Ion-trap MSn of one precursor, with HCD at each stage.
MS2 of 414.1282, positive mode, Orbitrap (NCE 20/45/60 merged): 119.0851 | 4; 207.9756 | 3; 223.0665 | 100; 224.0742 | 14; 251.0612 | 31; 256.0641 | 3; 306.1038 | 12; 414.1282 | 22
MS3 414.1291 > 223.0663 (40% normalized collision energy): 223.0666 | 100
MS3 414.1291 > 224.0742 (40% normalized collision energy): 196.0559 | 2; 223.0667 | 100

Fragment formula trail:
C21H21FN3O3S+ -(C7H13NO3S)-> C14H8FN2+
- Adduct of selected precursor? [M+H]+
- Formula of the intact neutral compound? C21H20FN3O3S
- Structure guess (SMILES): COC(=O)C(CCSC)NC(=O)c1cc(-c2ccccn2)nc2cc(F)ccc12
